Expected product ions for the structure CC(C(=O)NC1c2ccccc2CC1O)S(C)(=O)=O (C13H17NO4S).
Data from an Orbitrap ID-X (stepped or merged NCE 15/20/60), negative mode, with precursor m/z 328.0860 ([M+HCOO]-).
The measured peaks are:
41.9983 / 9.7 [CNO-] | 44.9980 / 2.3 | 63.9623 / 7.6 [O2S-] | 78.9859 / 26.3 [CH3O2S-] | 107.0174 / 14.6 [C3H7O2S-] | 146.0614 / 14.6 [C9H8NO-] | 174.0556 / 41.0 [C10H8NO2-] | 282.0803 / 100.0 [C13H16NO4S-]
